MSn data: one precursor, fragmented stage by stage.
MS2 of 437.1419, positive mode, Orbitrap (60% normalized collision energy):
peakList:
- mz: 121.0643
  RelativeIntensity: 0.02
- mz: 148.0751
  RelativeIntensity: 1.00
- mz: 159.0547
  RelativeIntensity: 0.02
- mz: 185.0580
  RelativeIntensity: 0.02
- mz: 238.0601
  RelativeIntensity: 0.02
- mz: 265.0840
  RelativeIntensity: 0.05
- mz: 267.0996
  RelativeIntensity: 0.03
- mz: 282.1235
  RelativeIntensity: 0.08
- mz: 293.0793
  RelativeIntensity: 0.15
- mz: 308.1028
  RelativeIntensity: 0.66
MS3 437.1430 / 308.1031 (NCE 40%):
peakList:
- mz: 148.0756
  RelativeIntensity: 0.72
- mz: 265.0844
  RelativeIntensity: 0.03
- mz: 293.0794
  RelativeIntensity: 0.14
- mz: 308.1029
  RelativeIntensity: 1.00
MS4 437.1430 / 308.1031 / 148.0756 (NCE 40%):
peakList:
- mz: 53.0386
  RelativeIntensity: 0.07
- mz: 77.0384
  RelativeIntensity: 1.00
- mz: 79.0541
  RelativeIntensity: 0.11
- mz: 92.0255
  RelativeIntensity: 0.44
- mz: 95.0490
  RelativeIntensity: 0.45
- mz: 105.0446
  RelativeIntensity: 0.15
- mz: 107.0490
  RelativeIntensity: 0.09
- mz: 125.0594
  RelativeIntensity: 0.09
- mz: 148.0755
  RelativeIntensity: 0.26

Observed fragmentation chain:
C23H19F2N4O3+, minus C6H5F2N gives C17H14N3O3+
Q: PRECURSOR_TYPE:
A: [M+H]+
Q: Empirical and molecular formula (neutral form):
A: C23H18F2N4O3
Q: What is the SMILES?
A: COc1ccc(-n2c(C)nc3ccc(NC(=O)Nc4cc(F)ccc4F)cc3c2=O)cc1
